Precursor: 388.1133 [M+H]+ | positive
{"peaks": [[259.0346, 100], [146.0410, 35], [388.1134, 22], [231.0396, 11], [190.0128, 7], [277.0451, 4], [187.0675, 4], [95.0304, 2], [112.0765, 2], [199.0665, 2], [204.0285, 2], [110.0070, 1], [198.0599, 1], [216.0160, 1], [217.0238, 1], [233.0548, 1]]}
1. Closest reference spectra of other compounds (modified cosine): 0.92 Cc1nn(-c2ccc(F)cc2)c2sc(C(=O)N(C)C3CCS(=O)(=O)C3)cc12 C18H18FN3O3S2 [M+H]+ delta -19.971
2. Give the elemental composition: C19H18FN3O3S
3. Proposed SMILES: c1cc(F)ccc1-n1nc(C)c2cc(C(=O)N(C)C3CC(C(=O)O)C3)sc21
4. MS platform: Bruker timsTOF Pro 2
5. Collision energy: stepped 20/40/60 eV
6. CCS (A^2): 196.5
